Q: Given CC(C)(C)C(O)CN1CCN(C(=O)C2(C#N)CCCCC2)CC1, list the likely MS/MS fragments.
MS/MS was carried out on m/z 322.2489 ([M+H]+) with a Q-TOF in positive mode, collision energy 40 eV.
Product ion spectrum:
<pre>
81.0707 : 77
98.0845 : 58
108.0814 : 84
179.1182 : 324
205.1338 : 409
234.1607 : 1000
248.1761 : 422
322.2498 : 49
</pre>
CCS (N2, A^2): 188.1
